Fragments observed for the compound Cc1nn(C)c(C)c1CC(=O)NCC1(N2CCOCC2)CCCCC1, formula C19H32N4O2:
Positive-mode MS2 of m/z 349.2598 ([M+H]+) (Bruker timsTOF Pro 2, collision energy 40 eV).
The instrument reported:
67.054; 2% C5H7+ / 88.076; 3% C4H10NO+ / 95.086; 19% C7H11+ / 112.112; 10% C7H14N+ / 123.092; 100% C7H11N2+ / 151.087; 32% C8H11N2O+ / 168.113; 21% C8H14N3O+ / 262.192; 32% C15H24N3O+
Ion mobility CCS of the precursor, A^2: 185.2
